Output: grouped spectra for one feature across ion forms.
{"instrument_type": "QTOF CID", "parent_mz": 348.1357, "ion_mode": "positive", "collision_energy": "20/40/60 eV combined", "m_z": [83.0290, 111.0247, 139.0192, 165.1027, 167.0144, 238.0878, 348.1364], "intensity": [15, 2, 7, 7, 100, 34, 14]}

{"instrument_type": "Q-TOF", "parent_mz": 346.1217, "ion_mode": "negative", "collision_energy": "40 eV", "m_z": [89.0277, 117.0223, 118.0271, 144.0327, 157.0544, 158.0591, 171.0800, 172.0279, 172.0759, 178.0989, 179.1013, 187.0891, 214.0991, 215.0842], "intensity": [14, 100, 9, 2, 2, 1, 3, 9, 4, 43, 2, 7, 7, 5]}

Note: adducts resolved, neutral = 347.1284 from 348.1357 as [M+H]+, 347.1290 from 346.1217 as [M-H]-.
Molecular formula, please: C17H18FN3O4. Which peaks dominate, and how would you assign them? from the [M+H]+ precursor, 238.0878 C12H13FNO3+, 167.0144 C8H4FO3+, 165.1027 C9H13N2O+, 139.0192 C7H4FO2+. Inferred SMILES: CC(C)C(NC(=O)c1ccc(C(=O)O)cc1F)c1nc(C2CC2)no1. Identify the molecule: 4-{[1-(3-cyclopropyl-1,2,4-oxadiazol-5-yl)-2-methylpropyl]carbamoyl}-3-fluorobenzoic acid.
